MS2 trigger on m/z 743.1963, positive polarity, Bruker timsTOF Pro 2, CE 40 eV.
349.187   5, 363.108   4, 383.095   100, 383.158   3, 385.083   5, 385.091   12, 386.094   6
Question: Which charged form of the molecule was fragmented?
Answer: [2M+Na]+
Question: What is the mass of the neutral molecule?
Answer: 360.1041
Question: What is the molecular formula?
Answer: C19H18ClFN2O2
Question: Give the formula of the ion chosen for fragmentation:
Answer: C38H36Cl2F2N4NaO4+
